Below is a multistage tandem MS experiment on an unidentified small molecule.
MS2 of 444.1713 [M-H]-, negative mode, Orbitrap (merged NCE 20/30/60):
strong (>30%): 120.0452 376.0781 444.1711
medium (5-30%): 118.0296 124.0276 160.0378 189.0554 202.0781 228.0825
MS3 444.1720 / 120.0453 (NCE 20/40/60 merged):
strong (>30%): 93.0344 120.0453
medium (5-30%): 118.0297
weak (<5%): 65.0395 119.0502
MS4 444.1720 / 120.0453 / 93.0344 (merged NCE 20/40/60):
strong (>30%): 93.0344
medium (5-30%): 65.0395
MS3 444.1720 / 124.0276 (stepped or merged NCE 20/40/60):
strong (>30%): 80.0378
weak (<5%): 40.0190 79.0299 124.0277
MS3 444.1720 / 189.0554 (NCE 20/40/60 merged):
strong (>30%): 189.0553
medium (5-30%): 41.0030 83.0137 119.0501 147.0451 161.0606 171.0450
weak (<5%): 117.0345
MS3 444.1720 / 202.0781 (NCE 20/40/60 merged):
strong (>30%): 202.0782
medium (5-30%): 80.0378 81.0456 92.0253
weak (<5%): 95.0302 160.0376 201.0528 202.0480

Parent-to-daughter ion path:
C26H23FN3O3-, minus C21H19FNO gives C5H4N2O2-
C26H23FN3O3-, minus C15H14O3 gives C11H9FN3-
FORMULA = C26H24FN3O3
SMILES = O=C(O)c1cnc(CN(Cc2ccc(F)cc2)Cc2ccc(OCc3ccccc3)cc2)[nH]1
